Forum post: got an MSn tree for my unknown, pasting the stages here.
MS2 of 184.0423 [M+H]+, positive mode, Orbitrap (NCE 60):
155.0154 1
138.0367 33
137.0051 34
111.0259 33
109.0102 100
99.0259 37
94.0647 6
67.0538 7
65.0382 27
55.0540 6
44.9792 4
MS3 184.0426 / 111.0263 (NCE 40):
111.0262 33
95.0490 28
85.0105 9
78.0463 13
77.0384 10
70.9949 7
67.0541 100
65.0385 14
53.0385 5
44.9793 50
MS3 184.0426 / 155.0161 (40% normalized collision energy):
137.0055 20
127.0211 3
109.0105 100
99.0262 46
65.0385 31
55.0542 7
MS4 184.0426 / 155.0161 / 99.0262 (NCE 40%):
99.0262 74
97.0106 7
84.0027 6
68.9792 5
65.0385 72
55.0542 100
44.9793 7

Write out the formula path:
C8H10NO2S+, minus C2H3NO2 gives C6H7S+
C8H10NO2S+, minus CH3N gives C7H7O2S+, minus C2O2 gives C5H7S+
Q: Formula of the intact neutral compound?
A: C8H9NO2S
Q: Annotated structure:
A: C1Cc2sccc2C(C(=O)O)N1
